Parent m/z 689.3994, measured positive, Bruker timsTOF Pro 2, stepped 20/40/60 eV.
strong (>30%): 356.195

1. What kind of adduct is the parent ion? [2M+Na]+
2. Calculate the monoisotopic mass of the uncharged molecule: 333.2052
3. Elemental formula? C18H27N3O3
